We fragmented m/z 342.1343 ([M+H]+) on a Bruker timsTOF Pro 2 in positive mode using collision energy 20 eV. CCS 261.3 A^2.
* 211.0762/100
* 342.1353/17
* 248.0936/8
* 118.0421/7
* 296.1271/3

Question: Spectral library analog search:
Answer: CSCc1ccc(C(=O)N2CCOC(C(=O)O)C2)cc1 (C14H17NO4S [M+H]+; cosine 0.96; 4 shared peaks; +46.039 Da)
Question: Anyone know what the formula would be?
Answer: C19H19NO5
Question: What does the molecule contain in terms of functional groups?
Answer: carboxylic acid; amide; benzene ring; morpholine
Question: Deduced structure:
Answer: O=C(O)C1CN(C(=O)c2ccc(COc3ccccc3)cc2)CCO1
